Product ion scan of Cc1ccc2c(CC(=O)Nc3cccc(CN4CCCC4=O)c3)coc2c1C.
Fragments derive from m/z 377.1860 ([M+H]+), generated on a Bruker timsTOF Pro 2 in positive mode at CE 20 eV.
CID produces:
<productMz>98.0601 123.0807 159.0807 170.0604 171.0674 191.1179 250.1230 264.1378 292.1336 359.1750 377.1867</productMz>
<abundance>21 39 62 260 143 107 82 31 999 60 983</abundance>
<ann>"C5H8NO+" "" "C11H11O+" "C11H8NO+" "C11H9NO+" "C11H15N2O+" "C17H16NO+" "C18H18NO+" "C19H18NO2+" "C23H23N2O2+" "C23H25N2O3+"</ann>
